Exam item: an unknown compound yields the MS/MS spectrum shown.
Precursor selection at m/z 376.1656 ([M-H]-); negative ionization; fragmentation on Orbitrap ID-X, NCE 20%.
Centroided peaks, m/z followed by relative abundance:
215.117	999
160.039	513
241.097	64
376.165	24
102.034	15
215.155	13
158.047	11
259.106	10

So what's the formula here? C22H23N3O3
Name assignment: EiM08-38448
Propose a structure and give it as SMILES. CC(C)Cn1nc(CC(=O)NCC(=O)c2ccccc2)c2ccccc2c1=O
